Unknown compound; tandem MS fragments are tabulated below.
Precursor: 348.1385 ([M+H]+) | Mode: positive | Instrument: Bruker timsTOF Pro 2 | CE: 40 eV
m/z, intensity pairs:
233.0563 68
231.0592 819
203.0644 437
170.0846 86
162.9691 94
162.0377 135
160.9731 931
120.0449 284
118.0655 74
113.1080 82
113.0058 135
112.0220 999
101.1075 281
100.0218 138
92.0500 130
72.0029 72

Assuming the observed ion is [M+H]+, M is 348.1385 - 1.0073 = 347.1312 Da.
Even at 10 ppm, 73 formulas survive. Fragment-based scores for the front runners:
C10H21N9OS2 +0.5 ppm, 68%
C15H26NO4PS -2.3 ppm, 69%
C17H21N3O3S +2.5 ppm, 77%
C15H18FN7S -4.7 ppm, 68%
C11H22N7O2PS +5.5 ppm, 77%
Candidate C17H21N3O3S preferred (+2.5 ppm, RDBE 9); candidates such as C11H22N7O2PS achieve the same coverage only with more heteroatom kinds.
Reading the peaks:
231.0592 C12H11N2OS+, loss of C5H11NO2
203.0644 C11H11N2S+, loss of C6H11NO3
120.0449 C7H6NO+, loss of C10H16N2O2S
118.0655 C8H8N+, loss of C9H14N2O3S
112.0220 C5H6NS+, loss of C12H16N2O3
100.0218 C4H6NS+, loss of C13H16N2O3
92.0500 C6H6N+, loss of C11H16N2O3S
Explained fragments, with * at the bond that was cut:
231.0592 *C(=O)c1cccc(NCc2nc(C)cs2)c1
203.0644 *c1cccc(NCc2nc(C)cs2)c1
120.0449 *Nc1cccc(C(*)=O)c1
112.0220 *Cc1nc(C)cs1
Everything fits COC1CN(C(=O)c2cccc(NCc3nc(C)cs3)c2)CCO1, a C17H21N3O3S molecule.
